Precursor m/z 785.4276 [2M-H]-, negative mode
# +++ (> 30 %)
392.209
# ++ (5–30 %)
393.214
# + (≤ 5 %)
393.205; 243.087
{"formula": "C22H27N5O2", "fragments": "392.209 C22H26N5O2-", "instrument": "Bruker timsTOF Pro 2", "collision_energy": "20 eV", "ccs": "280.2"}
